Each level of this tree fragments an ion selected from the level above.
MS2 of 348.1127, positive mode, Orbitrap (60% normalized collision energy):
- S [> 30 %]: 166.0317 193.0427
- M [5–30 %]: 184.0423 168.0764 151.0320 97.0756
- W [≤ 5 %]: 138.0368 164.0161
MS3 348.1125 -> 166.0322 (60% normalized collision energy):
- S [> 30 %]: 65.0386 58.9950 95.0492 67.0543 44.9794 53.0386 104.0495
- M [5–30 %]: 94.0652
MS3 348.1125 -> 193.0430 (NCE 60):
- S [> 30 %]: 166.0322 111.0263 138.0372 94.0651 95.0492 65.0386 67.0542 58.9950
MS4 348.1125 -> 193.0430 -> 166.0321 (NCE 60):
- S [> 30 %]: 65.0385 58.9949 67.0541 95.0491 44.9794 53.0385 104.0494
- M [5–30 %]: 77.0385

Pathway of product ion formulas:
C15H18N5O3S+ -(C6H9N3O2)-> C9H9N2OS+ -(CHN)-> C8H8NOS+
Which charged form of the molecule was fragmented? [M+H]+. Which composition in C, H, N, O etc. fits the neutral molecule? C15H17N5O3S. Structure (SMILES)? Cc1sc2nc(CN3CCN4C(=O)NC(=O)C4C3)[nH]c(=O)c2c1C.
